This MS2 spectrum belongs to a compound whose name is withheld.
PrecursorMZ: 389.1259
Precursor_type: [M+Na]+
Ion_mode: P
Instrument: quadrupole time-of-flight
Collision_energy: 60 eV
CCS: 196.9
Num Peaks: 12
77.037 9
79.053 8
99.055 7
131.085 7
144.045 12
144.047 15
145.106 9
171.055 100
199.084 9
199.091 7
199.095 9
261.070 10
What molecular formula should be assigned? C21H19FN2O3. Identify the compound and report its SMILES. C=CCN(Cc1ccccc1F)C(=O)c1ccc(N2C(=O)CCC2=O)cc1. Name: 4-(2,5-dioxopyrrolidin-1-yl)-N-[(2-fluorophenyl)methyl]-N-(prop-2-en-1-yl)benzamide.
